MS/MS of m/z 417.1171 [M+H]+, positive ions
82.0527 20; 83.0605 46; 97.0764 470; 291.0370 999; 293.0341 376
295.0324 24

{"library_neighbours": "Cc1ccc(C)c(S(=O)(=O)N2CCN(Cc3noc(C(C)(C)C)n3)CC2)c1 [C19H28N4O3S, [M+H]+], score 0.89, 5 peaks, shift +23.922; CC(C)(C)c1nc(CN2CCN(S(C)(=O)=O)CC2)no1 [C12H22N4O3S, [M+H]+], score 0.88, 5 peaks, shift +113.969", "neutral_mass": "416.1085", "candidate_formulas": "C17H22ClFN4O3S (+3.1 ppm), C17H25ClF3O4P (-7.9 ppm), C15H13F5N8O (-8.2 ppm); 237 CHNOPSFCl formulas within 10 ppm", "formula": "C17H22ClFN4O3S", "fragments": "291.0370 C11H13ClFN2O2S+, 97.0764 C5H9N2+, 83.0605 C4H7N2+", "rdbe": "8", "groups": "tertiary amine; sulfonamide; benzene ring; piperazine; aryl fluoride; aryl chloride", "smiles": "CC(C)(C)c1nc(CN2CCN(S(=O)(=O)c3ccc(F)c(Cl)c3)CC2)no1", "instrument": "Bruker timsTOF Pro 2", "collision_energy": "40 eV", "ccs": "201.9"}
